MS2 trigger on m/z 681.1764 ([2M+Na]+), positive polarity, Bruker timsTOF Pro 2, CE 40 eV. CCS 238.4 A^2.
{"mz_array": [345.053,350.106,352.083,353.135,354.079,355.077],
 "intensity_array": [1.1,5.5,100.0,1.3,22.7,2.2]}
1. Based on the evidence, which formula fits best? C17H16ClN3O2
